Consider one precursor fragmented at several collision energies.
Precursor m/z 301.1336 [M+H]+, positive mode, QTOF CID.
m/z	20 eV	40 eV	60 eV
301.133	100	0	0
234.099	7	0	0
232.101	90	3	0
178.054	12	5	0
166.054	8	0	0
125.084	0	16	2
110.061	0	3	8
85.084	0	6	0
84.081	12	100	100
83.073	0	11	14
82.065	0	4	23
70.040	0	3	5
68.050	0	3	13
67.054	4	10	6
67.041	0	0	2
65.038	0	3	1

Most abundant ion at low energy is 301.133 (C12H21N4O3S+); at high energy it is 84.081 (C5H10N+).
What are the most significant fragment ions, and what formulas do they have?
232.101 C10H18NO3S+; 178.054 C6H12NO3S+; 84.081 C5H10N+; 83.073 C5H9N+; 82.065 C5H8N+; 68.050 C4H6N+
Elemental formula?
C12H20N4O3S
Assigned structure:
CCCS(=O)(=O)CC(=O)N1CCCC(n2cncn2)C1
